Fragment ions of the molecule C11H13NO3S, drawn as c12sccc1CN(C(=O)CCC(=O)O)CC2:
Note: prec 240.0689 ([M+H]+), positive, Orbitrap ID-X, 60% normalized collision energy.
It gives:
41.0384 3 C3H5+
44.9792 23
55.0176 8 C3H3O+
56.0128 3 C2H2NO+
56.0492 7 C3H6N+
79.0539 38
84.0441 22 C4H6NO+
95.0489 3 C6H7O+
97.0104 4 C5H5S+
111.0260 9 C6H7S+
123.0260 100 C7H7S+
138.0372 3 C7H8NS+
148.0214 3 C8H6NS+
164.0528 3 C9H10NS+
166.0322 8 C8H8NOS+
